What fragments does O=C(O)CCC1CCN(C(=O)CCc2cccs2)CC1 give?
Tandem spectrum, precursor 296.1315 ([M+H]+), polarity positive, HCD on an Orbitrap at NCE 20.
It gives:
97.0106 7 C5H5S+
140.1068 27 C8H14NO+
158.1173 100 C8H16NO2+
296.1312 69 C15H22NO3S+
